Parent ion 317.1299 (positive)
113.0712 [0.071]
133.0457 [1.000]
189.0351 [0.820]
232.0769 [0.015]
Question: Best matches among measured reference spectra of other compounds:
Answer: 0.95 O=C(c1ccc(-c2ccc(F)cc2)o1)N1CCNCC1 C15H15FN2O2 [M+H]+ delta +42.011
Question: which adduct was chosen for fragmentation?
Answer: [M+H]+
Question: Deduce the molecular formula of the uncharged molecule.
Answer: C17H17FN2O3
Question: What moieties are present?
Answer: amide, benzene ring, piperazine, furan, aryl fluoride
Question: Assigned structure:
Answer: CC(=O)N1CCN(C(=O)c2ccc(-c3ccc(F)cc3)o2)CC1
Question: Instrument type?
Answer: Bruker timsTOF Pro 2
Question: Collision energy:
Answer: 40 eV
Question: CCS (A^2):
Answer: 176.5
